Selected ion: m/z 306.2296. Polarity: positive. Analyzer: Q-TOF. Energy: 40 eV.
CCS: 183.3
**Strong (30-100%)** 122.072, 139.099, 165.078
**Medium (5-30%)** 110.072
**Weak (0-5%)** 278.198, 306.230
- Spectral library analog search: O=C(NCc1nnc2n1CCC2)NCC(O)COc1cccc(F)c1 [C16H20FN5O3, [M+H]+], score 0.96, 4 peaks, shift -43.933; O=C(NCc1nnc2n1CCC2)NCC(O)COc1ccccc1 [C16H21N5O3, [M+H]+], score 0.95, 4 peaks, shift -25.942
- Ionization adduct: [M+H]+
- How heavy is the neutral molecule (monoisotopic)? 305.2216
- Formulas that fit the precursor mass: C13H28FN5O2 (-1.2 ppm), C16H27N5O (+2.5 ppm), C14H32N3O2P (-2.9 ppm), C15H32ClN3O (-3.5 ppm), C16H35NS2 (+4.0 ppm); 7 CHNOPSFCl formulas within 10 ppm
- Which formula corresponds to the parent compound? C16H27N5O
- Major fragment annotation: 165.078 C7H9N4O+, 139.099 C6H11N4+, 122.072 C6H8N3+, 110.072 C5H8N3+
- 2D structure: CC(C)CC1(CNC(=O)NCc2nnc3n2CCC3)CCC1
